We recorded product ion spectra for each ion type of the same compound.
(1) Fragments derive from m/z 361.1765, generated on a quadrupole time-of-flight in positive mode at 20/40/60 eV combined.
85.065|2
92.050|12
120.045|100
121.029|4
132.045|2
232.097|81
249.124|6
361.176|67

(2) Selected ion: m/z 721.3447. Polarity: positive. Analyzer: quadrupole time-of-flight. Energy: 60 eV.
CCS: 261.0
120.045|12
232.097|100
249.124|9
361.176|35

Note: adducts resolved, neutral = 360.1692 from 361.1765 as [M+H]+; 360.1687 from 721.3447 as [2M+H]+.
{"formula": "C19H24N2O5", "fragments": "from the [2M+H]+ precursor, 361.176 C19H25N2O5+; 249.124 C13H17N2O3+; 232.097 C13H14NO3+; 120.045 C7H6NO+", "smiles": "O=C(O)C1CCN(C(=O)c2ccc(NC(=O)C3CCCOC3)cc2)CC1"}
